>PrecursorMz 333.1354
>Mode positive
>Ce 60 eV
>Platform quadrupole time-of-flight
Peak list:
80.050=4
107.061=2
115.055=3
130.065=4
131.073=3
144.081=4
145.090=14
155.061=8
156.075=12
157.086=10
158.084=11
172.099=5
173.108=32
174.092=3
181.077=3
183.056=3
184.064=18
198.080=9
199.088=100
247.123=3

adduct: [M+H]+
formula: C19H16N4O2
fragments: 199.088 C12H11N2O+; 198.080 C12H10N2O+; 184.064 C11H8N2O+; 173.108 C11H13N2+; 158.084 C10H10N2+
smiles: Cc1cc(C)c2cc(NC(=O)c3cc(-c4ccco4)[nH]n3)ccc2n1
name: N-(2,4-dimethylquinolin-6-yl)-5-(furan-2-yl)-1H-pyrazole-3-carboxamide
